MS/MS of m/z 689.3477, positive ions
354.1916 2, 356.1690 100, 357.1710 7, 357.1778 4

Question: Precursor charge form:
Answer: [2M+Na]+
Question: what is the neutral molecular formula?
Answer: C16H23N5O3
Question: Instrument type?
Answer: Bruker timsTOF Pro 2
Question: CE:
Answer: 20 eV
Question: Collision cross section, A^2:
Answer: 258.4
